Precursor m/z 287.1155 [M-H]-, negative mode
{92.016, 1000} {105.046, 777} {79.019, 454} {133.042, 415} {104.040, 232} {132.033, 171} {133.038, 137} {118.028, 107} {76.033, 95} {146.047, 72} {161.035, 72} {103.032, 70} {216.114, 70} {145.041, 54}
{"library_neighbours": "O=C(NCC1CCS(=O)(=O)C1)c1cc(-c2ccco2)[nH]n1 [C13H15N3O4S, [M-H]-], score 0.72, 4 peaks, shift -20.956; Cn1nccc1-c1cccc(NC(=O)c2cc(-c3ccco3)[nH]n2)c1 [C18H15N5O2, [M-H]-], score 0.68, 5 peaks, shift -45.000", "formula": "C14H16N4O3", "fragments": "161.035 C8H5N2O2-, 133.042 C7H5N2O-, 132.033 C7H4N2O-, 105.046 C6H5N2-, 104.040 C6H4N2-, 103.032 C6H3N2-, 79.019 C5H3O-, 76.033 C6H4-", "smiles": "c1(-c2ccco2)cc(C(=O)N2CCC(C(N)=O)CC2)n[nH]1", "instrument": "Bruker timsTOF Pro 2", "collision_energy": "60 eV", "ccs": "169.4"}
